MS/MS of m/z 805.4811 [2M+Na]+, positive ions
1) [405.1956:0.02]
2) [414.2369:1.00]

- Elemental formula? C21H33N3O4
- What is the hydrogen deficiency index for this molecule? 7
- Annotation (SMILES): Cc1cn(C)c(CC(=O)N2CCCC(C)(O)C2)c1C(=O)N1CCCC(C)(O)C1
- MS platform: Bruker timsTOF Pro 2
- CE: 40 eV
- CCS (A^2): 268.2
